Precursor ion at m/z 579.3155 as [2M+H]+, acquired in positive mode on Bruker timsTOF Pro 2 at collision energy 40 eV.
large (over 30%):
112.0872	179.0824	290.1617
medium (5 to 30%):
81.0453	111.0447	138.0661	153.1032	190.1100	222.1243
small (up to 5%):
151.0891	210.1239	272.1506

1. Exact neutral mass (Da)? 289.1539
2. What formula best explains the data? C14H19N5O2
3. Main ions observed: 290.1617 C14H20N5O2+; 179.0824 C9H11N2O2+; 112.0872 C5H10N3+
4. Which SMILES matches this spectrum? CN(Cc1cc[nH]n1)C(=O)C1CCCOC1c1cn[nH]c1
5. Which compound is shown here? (2R,3R)-N-methyl-N-[(1H-pyrazol-3-yl)methyl]-2-(1H-pyrazol-4-yl)oxane-3-carboxamide
